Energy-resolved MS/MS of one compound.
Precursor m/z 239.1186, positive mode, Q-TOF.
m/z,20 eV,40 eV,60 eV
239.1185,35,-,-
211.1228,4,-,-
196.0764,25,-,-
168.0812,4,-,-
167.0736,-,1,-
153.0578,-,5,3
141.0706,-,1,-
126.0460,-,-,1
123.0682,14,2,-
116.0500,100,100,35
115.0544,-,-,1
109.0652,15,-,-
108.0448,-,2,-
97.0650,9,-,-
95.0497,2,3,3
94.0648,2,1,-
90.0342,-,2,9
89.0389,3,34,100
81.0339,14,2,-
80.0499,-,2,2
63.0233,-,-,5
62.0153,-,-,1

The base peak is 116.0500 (C8H6N+) when the collision energy is low and 89.0389 (C7H5+) when it is high.
- Which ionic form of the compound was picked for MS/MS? [M+H-CH3OH]+
- Give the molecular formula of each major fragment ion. 123.0682 C7H9NO+, 116.0500 C8H6N+, 109.0652 C7H9O+, 89.0389 C7H5+, 81.0339 C5H5O+
- What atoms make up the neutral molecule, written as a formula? C16H18N2O2
- What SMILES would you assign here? c1cncc(CNCCc2ccc3c(c2)OCCO3)c1
- Compound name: [2-(2,3-dihydro-1,4-benzodioxin-6-yl)ethyl][(pyridin-3-yl)methyl]amine
